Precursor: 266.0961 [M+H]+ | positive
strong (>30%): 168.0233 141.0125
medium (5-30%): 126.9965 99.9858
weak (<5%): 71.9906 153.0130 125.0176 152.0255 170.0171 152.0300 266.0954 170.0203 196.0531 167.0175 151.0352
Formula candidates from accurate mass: C6H14F3N3O5 (+1.0 ppm), C12H15N3O2S (+1.2 ppm), C11H17ClFNO3 (+2.7 ppm), C11H20ClNO2S (-5.7 ppm); 22 CHNOPSFCl formulas within 10 ppm. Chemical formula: C12H15N3O2S. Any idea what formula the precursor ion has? C12H16N3O2S+. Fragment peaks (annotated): 168.0233 C6H6N3OS+. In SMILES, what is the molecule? Cc1nsc2ncn(CCOCC3CC3)c(=O)c12. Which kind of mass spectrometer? Bruker timsTOF Pro 2. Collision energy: 40 eV. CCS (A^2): 160.1.
